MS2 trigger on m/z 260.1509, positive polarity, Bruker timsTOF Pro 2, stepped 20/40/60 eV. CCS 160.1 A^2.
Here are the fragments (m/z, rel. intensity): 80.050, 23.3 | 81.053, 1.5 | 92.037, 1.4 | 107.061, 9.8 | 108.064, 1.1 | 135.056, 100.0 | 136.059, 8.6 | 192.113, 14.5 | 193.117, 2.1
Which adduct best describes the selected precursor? [M+H]+. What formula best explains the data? C13H17N5O. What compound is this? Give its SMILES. CNc1ccc(C(=O)NC(C)Cn2cccn2)cn1. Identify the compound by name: 6-(methylamino)-N-[1-(1H-pyrazol-1-yl)propan-2-yl]pyridine-3-carboxamide.
